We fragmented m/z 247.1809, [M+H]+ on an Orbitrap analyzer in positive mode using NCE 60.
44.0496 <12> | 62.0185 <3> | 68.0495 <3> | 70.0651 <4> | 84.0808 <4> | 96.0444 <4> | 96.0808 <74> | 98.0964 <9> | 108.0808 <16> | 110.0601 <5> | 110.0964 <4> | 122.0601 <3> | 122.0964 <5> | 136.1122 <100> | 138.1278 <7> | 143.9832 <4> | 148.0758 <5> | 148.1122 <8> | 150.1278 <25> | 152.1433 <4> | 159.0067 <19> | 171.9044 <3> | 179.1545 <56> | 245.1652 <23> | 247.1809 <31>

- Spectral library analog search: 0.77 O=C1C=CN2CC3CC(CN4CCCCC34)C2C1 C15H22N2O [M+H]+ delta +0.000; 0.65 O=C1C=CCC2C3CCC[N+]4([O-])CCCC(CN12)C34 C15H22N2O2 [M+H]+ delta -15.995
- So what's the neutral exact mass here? 246.1732
- Best-fit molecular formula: C15H22N2O
- Neutral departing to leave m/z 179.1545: C4H4O
- Class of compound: Matrine alkaloids
- So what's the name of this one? Sophocarpine
- Structural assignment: C12C3CCCN1CCCC2C1CC=CC(=O)N1C3
- Taxonomic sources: Sophora flavescens, Sophora alopecuroides, Sophora tonkinensis and others
